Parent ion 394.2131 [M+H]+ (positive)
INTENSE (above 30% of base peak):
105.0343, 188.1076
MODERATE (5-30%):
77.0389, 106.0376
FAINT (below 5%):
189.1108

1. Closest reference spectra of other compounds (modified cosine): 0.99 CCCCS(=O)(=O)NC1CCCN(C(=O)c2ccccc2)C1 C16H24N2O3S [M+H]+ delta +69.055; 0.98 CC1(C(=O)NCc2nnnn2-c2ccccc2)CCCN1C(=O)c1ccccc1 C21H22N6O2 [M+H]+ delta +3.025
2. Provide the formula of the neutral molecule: C23H27N3O3
3. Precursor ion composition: C23H28N3O3+
4. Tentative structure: CC1(C(=O)NCC(=O)NCCc2ccccc2)CCCN1C(=O)c1ccccc1
5. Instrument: Bruker timsTOF Pro 2
6. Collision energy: 40 eV
7. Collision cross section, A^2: 201.4
